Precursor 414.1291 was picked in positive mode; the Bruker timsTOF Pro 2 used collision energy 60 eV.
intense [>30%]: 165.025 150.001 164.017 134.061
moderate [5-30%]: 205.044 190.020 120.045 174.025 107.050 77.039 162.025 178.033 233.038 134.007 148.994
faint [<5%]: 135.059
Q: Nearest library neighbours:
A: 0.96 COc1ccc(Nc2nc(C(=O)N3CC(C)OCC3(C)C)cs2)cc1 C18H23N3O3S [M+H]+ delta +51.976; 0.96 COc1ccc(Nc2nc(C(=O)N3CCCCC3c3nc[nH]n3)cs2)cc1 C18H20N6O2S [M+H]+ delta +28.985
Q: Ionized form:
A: [M+H]+
Q: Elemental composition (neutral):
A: C21H20FN3O3S
Q: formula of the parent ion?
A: C21H21FN3O3S+
Q: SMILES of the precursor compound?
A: COc1ccc(Nc2nc(C(=O)N3CCOC(c4ccccc4F)C3)cs2)cc1
